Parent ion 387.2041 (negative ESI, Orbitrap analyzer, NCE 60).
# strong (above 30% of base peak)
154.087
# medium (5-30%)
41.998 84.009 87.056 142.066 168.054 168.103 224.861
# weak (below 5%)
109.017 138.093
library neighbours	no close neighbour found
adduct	[M-H]-
candidate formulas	C19H36Cl2F2O (+0.6 ppm), C20H28N4O4 (+0.8 ppm), C21H29FN4S (+4.3 ppm); 35 CHNOPSFCl formulas within 5 ppm
formula	C20H28N4O4
fragments	168.103 C9H14NO2-; 154.087 C8H12NO2-; 142.066 C10H8N-; 138.093 C8H12NO-; 87.056 C3H7N2O-; 84.009 C3H2NO2-; 41.998 CNO-
class	Carboxylic acids and derivatives / Amino acids, peptides, and analogues
smiles	CNC(=O)C(Cc1c[nH]c2ccccc12)NC(=O)C(CC(=O)NO)CC(C)C
name	Ilomastat
